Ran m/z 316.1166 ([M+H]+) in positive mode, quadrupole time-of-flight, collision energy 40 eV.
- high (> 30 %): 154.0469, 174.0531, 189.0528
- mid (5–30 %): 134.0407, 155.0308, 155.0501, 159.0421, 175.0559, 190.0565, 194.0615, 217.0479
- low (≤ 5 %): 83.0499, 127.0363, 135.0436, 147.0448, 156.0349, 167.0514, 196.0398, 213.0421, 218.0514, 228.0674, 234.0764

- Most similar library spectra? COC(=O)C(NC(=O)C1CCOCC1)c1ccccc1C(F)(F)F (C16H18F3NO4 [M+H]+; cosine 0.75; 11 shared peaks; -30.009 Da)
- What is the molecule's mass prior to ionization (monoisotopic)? 315.1082
- Which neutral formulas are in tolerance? C8H16F3N7OS (+1.3 ppm), C15H16F3NO3 (+3.5 ppm), C11H23FNO4PS (+7.6 ppm); 47 CHNOPSFCl formulas within 10 ppm
- Formula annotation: C15H16F3NO3
- Give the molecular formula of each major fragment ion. 217.0479 C10H8F3O2+, 194.0615 C10H9FNO2+, 189.0528 C9H8F3O+, 174.0531 C8H7F3N+, 159.0421 C8H6F3+, 83.0499 C5H7O+
- Unsaturation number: 7
- Report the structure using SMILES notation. COC(=O)C(NC(=O)C1CCC1)c1ccccc1C(F)(F)F
- What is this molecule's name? methyl 2-(cyclobutylformamido)-2-[2-(trifluoromethyl)phenyl]acetate
